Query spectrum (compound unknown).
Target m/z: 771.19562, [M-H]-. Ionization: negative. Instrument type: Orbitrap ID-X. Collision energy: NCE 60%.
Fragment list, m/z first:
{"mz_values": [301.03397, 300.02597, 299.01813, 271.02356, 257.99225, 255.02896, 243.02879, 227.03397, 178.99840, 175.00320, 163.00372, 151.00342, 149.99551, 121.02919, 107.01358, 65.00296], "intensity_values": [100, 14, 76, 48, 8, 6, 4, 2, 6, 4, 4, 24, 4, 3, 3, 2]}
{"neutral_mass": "772.2062", "precursor_ion": "C33H39O21-", "fragments": "301.03397 C15H9O7-; 299.01813 C15H7O7-; 271.02356 C14H7O6-", "diagnostic_ions": "151.00342 = flavonoid A-ring RDA ion (1,3A-)", "formula": "C33H40O21", "rdbe": "14", "class": "Flavonoid glycosides", "smiles": "CC1OC(Oc2c(-c3ccc(O)c(O)c3)oc3cc(OC4OC(CO)C(O)C(O)C4O)cc(O)c3c2=O)C(O)C(O)C1OC1OC(CO)C(O)C(O)C1O"}
